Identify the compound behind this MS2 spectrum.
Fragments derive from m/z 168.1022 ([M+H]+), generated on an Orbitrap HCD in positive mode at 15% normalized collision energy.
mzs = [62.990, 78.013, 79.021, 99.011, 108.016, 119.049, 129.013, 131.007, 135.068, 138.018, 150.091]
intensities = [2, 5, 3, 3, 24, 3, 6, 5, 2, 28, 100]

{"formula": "C9H13NO2", "rdbe": "4", "np_class": "Alkaloids / Tyrosine alkaloids", "smiles": "CNCC(O)c1ccc(O)cc1", "name": "(-)-Synephrine"}
